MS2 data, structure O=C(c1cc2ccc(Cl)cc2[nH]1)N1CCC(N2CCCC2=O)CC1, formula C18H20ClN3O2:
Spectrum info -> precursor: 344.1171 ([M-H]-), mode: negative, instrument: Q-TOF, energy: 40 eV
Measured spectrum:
344.116 100 C18H19ClN3O2-
259.064 73 C14H12ClN2O-
84.046 38 C4H6NO-
150.012 34 C8H5ClN-
149.004 11 C8H4ClN-
205.017 8 C10H6ClN2O-
241.054 3 C14H10ClN2-
